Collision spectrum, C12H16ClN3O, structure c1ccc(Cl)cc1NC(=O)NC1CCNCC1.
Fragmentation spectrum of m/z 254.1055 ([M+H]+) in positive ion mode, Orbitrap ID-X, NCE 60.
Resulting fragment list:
84.0804 (100), 55.0540 (67), 56.0492 (61), 42.0337 (12), 67.0539 (6), 101.1069 (4), 126.0101 (4), 82.0648 (4)
